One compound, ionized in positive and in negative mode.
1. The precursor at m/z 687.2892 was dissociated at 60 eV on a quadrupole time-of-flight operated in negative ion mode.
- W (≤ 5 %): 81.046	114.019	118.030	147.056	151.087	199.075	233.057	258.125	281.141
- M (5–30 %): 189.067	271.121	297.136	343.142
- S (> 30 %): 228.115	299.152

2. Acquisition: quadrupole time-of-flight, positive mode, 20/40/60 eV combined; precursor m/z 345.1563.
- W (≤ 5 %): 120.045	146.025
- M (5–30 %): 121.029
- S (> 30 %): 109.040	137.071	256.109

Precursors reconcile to 344.1482 from 687.2892 as [2M-H]-; 344.1490 from 345.1563 as [M+H]+.
1. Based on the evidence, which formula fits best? C17H20N4O4
2. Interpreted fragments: from the [M+H]+ precursor, 256.109 C14H14N3O2+; 137.071 C7H9N2O+; 109.040 C5H5N2O+
3. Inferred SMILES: C(=O)(Nc1ccc(C(=O)NC(C)C(=O)O)cc1)c1cc(C)nn1CC
